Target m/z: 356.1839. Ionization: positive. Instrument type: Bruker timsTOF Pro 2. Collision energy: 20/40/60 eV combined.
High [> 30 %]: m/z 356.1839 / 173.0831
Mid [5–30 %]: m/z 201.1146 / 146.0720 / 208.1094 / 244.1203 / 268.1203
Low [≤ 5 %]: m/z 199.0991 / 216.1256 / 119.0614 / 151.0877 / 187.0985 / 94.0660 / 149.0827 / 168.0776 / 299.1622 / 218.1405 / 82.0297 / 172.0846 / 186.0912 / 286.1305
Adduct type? [M+H]+. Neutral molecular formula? C17H21N7O2. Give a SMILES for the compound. Cc1cn2nccc2c(NC2CCN(c3cc(=O)n(C)c(=O)n3C)C2)n1.
